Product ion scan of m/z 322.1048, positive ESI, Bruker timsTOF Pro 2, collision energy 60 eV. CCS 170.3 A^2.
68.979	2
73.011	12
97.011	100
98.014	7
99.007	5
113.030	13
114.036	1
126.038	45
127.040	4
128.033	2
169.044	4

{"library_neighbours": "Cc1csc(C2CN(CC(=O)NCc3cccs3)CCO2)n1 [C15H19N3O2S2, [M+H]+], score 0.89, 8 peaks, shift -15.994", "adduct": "[M+H]+", "neutral_mass": "321.0970", "formula": "C15H19N3OS2", "smiles": "Cc1csc(CCNC(=O)N(Cc2cccs2)C2CC2)n1"}
